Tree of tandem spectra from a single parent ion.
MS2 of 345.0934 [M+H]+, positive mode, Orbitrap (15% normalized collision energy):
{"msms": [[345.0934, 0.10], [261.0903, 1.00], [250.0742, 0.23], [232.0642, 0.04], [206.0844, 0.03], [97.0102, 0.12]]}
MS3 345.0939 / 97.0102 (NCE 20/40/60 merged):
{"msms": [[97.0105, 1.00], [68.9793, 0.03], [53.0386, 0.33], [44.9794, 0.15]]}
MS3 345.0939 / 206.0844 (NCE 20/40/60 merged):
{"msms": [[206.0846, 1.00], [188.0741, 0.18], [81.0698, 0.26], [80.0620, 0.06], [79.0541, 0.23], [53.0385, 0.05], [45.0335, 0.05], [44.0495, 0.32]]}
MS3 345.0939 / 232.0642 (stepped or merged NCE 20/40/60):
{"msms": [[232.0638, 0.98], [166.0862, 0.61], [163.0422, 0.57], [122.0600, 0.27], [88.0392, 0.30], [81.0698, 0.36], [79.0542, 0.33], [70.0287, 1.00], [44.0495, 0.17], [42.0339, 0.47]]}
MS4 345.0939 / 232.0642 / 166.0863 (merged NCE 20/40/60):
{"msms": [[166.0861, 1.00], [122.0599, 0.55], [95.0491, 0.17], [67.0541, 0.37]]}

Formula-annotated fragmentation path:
C14H21N2O4S2+, minus C9H16N2O4S gives C5H5S+
C14H21N2O4S2+, minus C6H5NOS gives C8H16NO3S+
C14H21N2O4S2+, minus C5H7NS gives C9H14NO4S+, minus H2O2S gives C9H12NO2+
Question: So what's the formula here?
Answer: C14H20N2O4S2
Question: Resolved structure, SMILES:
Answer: O=C(NCc1cccs1)N1CCOC2(CCS(=O)(=O)CC2)C1
